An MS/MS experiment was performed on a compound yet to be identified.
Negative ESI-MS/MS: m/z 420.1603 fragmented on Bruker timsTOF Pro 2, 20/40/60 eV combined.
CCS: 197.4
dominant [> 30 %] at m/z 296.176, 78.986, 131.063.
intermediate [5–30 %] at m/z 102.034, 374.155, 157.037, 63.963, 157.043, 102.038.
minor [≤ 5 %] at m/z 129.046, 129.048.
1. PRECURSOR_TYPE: [M+HCOO]-
2. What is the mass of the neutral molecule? 375.1617
3. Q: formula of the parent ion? C20H26N3O5S-
4. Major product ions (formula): 296.176 C18H22N3O-; 131.063 C8H7N2-; 78.986 CH3O2S-
5. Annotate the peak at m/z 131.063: C8H7N2-
6. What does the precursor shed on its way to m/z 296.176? C2H4O4S
7. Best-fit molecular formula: C19H25N3O3S
8. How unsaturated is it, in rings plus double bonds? 9
9. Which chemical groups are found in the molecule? amide; aniline nitrogen; nitrile; sulfonamide; benzene ring
10. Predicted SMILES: CC(NC(=O)CN(c1cccc(C#N)c1)S(C)(=O)=O)C1CC2CCC1C2
